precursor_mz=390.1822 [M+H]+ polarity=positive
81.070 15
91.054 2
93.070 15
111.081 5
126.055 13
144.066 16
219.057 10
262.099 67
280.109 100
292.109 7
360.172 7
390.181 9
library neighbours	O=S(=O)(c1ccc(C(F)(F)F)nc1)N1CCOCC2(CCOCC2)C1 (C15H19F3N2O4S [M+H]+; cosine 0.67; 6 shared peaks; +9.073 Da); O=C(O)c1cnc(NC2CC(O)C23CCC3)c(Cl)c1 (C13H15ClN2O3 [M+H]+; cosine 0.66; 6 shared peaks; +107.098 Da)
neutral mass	389.1751
formula	C20H24FN3O4
smiles	O=C(CCc1nc(-c2ccc(F)cc2)no1)N1CCOCCC12CCOCC2
name	1-{3,10-dioxa-7-azaspiro[5.6]dodecan-7-yl}-3-[3-(4-fluorophenyl)-1,2,4-oxadiazol-5-yl]propan-1-one
instrument	Bruker timsTOF Pro 2
collision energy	20 eV
ccs	191.6
